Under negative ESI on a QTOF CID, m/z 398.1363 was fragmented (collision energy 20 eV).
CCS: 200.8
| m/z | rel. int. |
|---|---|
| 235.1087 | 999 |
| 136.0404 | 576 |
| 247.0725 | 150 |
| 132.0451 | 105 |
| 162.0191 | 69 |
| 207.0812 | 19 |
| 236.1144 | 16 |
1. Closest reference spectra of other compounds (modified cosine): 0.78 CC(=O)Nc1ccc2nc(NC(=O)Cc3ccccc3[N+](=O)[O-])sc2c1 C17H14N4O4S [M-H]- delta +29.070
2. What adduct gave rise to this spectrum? [M-H]-
3. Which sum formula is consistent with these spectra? C20H21N3O6
4. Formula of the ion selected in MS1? C20H20N3O6-
5. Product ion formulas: 247.0725 C12H11N2O4-; 235.1087 C12H15N2O3-; 162.0191 C8H4NO3-; 136.0404 C7H6NO2-; 132.0451 C8H6NO-
6. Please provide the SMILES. CCN(CC(=O)Nc1ccc2c(c1)OCCO2)C(=O)Cc1ccccc1[N+](=O)[O-]
